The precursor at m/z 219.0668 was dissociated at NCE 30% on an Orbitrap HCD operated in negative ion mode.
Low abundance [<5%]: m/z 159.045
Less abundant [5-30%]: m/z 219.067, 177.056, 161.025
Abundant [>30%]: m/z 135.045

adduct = [M-H]-
formula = C12H12O4
smiles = CC(=O)C=C(O)C=Cc1ccc(O)c(O)c1
name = hispolon
main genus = Phellinus
